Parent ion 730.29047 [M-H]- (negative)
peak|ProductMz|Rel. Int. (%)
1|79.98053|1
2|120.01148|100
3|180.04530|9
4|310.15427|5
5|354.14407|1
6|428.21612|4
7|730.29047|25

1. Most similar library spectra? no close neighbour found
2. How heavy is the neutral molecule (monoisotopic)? 731.3000
3. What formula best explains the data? C35H46FN5O9S
4. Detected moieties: amide, lactam, sulfonamide, carbamate, benzene ring, pyrrolidine, aryl fluoride
5. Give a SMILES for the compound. CC(C)(C)OC(=O)NC1CCCCCC=CC2CC2(C(=O)NS(=O)(=O)C2CC2)NC(=O)C2CC(OC(=O)N3Cc4cccc(F)c4C3)CN2C1=O
6. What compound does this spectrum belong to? Danoprevir
7. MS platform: Orbitrap ID-X
8. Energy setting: NCE 20
